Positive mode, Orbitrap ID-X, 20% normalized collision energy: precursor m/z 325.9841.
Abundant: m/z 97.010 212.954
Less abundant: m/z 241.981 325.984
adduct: [M+H]+
neutral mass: 324.9772
formula: C13H12BrNO2S
smiles: COc1ccc(Br)c(C(=O)NCc2ccsc2)c1
